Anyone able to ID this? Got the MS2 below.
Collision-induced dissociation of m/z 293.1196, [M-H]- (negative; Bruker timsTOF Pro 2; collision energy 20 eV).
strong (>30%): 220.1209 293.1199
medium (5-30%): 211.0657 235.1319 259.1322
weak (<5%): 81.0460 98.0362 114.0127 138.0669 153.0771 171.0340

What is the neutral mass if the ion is [M-H]-? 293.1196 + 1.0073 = 294.1269 Da.
30 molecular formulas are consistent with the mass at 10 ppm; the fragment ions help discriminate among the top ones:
C14H21F3OS +1.2 ppm, 21%
C12H18N6OS +2.0 ppm, 86%
C12H15FN6O2 +9.6 ppm, 71%
Fragment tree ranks C12H18N6OS first (+2.0 ppm, RDBE 7).
Fragment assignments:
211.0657 C8H11N4OS-, loss of C4H6N2
114.0127 C3H4N3S-, loss of C9H13N3O
Record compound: N-(5-methyl-1,3,4-thiadiazol-2-yl)-2-{[1-(4-methyl-1H-pyrazol-1-yl)propan-2-yl]amino}acetamide [C12H18N6OS] Cc1cnn(CC(C)NCC(=O)Nc2nnc(C)s2)c1
